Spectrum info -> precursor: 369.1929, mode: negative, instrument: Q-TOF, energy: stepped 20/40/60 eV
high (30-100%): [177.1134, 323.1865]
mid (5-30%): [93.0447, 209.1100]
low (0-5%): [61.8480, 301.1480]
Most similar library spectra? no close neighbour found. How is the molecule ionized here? [M+HCOO]-. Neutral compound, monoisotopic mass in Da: 324.1950. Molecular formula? C19H24N4O. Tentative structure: O=C(CCCc1ccccc1)N1CCC(Nc2cccnn2)CC1.
